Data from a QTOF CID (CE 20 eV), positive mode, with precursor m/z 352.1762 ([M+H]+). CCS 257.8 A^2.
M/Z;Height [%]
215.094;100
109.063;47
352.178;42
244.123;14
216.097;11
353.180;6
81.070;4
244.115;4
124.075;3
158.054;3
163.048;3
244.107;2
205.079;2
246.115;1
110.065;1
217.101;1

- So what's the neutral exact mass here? 351.1695
- What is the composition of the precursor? C19H22N5O2+
- What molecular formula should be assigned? C19H21N5O2
- Structure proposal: Cc1ccc2c(c1)c(=O)n(C)c1nnc(CNC(C)c3ccc(C)o3)n21
- Identify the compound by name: 4,7-dimethyl-1-({[1-(5-methylfuran-2-yl)ethyl]amino}methyl)-4H,5H-[1,2,4]triazolo[4,3-a]quinazolin-5-one
